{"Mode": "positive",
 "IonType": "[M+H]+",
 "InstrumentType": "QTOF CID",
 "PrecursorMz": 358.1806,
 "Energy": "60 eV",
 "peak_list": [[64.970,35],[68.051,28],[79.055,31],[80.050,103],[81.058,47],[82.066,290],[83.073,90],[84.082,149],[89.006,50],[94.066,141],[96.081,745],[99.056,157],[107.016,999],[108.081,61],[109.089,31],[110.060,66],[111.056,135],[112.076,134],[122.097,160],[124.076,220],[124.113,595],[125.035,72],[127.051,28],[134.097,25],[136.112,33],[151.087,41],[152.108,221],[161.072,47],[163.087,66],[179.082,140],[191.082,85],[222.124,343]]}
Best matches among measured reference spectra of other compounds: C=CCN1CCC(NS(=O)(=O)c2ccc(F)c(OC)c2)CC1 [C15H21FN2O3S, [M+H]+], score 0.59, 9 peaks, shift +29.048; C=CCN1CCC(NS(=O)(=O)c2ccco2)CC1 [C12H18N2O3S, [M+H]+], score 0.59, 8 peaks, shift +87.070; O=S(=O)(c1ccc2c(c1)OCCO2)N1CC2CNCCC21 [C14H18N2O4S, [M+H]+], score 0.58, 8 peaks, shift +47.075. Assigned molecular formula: C16H27N3O4S. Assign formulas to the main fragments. 222.124 C11H16N3O2+; 152.108 C9H14NO+; 124.113 C8H14N+; 124.076 C7H10NO+; 122.097 C8H12N+; 107.016 C3H7O2S+; 96.081 C6H10N+; 82.066 C5H8N+. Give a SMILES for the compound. Cc1cc(NC(=O)C2CCN(CCCS(=O)(=O)C(C)C)CC2)no1.
